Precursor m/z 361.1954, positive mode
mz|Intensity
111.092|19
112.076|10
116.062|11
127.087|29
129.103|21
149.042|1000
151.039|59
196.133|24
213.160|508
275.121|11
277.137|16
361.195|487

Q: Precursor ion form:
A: [M+H]+
Q: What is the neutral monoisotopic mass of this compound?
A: 360.1871
Q: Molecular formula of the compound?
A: C20H28N2O2S
Q: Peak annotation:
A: 213.160 C11H21N2O2+, 149.042 C9H9S+
Q: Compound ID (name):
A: N-(3,4-dihydro-2H-1-benzothiopyran-4-yl)-1-(2,2-dimethylpropanoyl)piperidine-4-carboxamide
Q: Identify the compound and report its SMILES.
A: C(=O)(NC1CCSc2ccccc21)C1CCN(C(=O)C(C)(C)C)CC1
Q: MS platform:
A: Bruker timsTOF Pro 2
Q: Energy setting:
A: 20 eV
Q: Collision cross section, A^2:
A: 188.2
